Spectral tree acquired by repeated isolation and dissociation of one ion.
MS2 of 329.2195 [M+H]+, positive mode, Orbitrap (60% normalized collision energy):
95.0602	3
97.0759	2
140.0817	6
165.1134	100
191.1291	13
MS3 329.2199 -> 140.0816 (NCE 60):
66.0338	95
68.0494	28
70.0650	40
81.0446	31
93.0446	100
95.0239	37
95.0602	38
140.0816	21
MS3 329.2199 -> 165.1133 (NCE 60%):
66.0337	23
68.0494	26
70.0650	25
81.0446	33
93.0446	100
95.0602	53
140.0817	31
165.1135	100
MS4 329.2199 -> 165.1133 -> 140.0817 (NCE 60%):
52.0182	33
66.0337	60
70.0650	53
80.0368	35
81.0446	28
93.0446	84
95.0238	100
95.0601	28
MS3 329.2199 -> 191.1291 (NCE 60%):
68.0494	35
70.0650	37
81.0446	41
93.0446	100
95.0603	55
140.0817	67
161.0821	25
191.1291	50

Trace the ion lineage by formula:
C16H25N8+ -(C8H12N4)-> C8H13N4+
C16H25N8+ -(C6H10N4)-> C10H15N4+
Q: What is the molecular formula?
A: C16H24N8
Q: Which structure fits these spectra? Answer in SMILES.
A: CN(C)c1ccnc(N2CCN(c3nccc(N(C)C)n3)CC2)n1
